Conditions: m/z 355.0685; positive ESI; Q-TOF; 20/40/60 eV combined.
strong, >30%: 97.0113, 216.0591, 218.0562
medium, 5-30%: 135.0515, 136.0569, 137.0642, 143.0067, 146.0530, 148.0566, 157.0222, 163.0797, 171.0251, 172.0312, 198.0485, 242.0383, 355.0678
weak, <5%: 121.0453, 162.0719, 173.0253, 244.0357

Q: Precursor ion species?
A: [M+H]+
Q: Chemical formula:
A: C16H16ClFN2O2S
Q: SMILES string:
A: O=C(NCc1ccsc1)N1CCOC(c2ccc(F)c(Cl)c2)C1
